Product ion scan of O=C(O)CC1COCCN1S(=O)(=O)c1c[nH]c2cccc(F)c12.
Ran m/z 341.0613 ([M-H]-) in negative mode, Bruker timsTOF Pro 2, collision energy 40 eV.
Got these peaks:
>30%: 134.041 [C8H5FN-]; 133.033 | 5-30%: 297.071 [C13H14FN2O3S-]; 261.104; 239.029; 196.995 [C8H4FNO2S-]; 149.028 [C5H9O3S-]; 144.066 [C6H10NO3-]
CCS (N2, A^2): 164.9
